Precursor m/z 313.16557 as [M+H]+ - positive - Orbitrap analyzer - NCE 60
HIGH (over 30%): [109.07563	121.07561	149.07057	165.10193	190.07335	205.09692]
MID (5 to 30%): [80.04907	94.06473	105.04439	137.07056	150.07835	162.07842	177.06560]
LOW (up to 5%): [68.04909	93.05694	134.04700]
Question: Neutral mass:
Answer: 312.1586
Question: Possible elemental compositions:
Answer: C17H20N4O2 (-1.1 ppm), C8H22FN8O2P (-1.4 ppm), C12H21ClN8 (+1.7 ppm), C9H22ClFN8O (-2.0 ppm), C12H20F4N4O (+3.1 ppm); 17 CHNOPSFCl formulas within 5 ppm
Question: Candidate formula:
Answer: C17H20N4O2
Question: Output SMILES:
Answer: COc1cnc2c(c1)CCCN2C(=O)C1CC1c1ccnn1C
